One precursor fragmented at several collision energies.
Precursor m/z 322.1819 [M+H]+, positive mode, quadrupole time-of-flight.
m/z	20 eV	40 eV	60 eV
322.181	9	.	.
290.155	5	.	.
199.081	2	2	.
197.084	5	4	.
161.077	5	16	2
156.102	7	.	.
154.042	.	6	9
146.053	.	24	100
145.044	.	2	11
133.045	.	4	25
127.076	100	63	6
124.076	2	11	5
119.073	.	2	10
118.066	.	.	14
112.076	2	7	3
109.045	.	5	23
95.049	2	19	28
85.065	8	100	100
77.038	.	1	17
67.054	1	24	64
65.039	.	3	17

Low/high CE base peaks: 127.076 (C7H11O2+) / 85.065 (C5H9O+).
fragments: 161.077 C11H10F+; 146.053 C10H7F+; 145.044 C10H6F+; 133.045 C9H6F+; 127.076 C7H11O2+; 124.076 C7H10NO+; 119.073 C8H9N+; 109.045 C7H6F+
formula: C18H24FNO3
smiles: COCCC1(C(=O)NCC2CCOC2c2ccc(F)cc2)CC1
name: N-{[(2R,3S)-2-(4-fluorophenyl)oxolan-3-yl]methyl}-1-(2-methoxyethyl)cyclopropane-1-carboxamide
